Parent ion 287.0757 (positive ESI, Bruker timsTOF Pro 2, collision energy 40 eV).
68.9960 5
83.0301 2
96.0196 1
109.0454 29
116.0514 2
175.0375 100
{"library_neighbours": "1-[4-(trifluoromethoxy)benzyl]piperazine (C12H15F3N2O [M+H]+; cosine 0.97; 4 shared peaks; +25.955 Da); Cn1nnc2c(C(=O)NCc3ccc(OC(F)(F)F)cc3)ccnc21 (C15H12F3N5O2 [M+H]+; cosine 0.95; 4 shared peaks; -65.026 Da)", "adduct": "[M+H]+", "formula": "C11H9F3N4O2", "precursor_ion": "C11H10F3N4O2+", "fragments": "175.0375 C8H6F3O+", "smiles": "C(F)(F)(F)Oc1ccc(CNC(=O)c2cn[nH]n2)cc1"}
